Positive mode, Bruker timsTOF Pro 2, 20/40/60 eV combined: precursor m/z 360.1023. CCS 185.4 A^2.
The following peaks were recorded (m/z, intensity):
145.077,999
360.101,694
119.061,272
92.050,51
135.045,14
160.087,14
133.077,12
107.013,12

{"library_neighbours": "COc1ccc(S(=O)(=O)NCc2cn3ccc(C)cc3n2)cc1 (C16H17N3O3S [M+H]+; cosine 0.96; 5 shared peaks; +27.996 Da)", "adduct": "[M+H]+", "neutral_mass": "359.0940", "formula": "C17H17N3O4S", "smiles": "Cc1ccn2cc(CNS(=O)(=O)c3ccc4c(c3)OCCO4)nc2c1", "name": "N-({7-methylimidazo[1,2-a]pyridin-2-yl}methyl)-2,3-dihydro-1,4-benzodioxine-6-sulfonamide"}
